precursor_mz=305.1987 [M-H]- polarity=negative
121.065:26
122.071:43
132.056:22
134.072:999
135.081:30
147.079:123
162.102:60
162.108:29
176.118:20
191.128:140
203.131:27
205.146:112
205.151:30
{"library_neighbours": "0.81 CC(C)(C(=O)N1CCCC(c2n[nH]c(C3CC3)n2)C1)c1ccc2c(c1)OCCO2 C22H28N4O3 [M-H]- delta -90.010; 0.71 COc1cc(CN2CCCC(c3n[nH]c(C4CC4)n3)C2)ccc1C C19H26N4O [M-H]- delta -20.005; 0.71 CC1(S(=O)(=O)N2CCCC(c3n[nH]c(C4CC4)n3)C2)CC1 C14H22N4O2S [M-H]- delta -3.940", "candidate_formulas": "C16H26N4O2 (+1.3 ppm), C13H27FN4O3 (-2.4 ppm), C16H34OS2 (+2.8 ppm); 11 CHNOPSFCl formulas within 10 ppm", "formula": "C16H26N4O2", "smiles": "OC1(CN2CCCC(c3n[nH]c(C4CC4)n3)C2)CCOCC1", "name": "4-{[3-(5-cyclopropyl-1H-1,2,4-triazol-3-yl)piperidin-1-yl]methyl}oxan-4-ol", "instrument": "Bruker timsTOF Pro 2", "collision_energy": "60 eV", "ccs": "174.4"}
